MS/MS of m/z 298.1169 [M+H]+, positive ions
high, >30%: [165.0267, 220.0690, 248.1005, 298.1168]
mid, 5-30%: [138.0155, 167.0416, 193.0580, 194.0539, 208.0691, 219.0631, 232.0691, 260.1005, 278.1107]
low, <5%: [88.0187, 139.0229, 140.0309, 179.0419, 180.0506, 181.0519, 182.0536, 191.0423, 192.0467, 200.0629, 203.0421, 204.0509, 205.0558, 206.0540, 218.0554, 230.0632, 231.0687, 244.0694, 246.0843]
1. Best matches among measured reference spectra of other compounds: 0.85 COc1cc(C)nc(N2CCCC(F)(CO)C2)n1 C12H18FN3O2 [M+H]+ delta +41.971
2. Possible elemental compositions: C14H14F3N3O (+2.4 ppm), C13H25Cl2NS (+3.9 ppm), C10H21Cl2N5O (-9.1 ppm); 33 CHNOPSFCl formulas within 10 ppm
3. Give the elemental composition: C14H14F3N3O
4. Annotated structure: OCC1(F)CCCN(c2cnc3cc(F)c(F)cc3n2)C1
5. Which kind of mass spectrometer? Bruker timsTOF Pro 2
6. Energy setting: stepped 20/40/60 eV
7. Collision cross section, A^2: 159.8
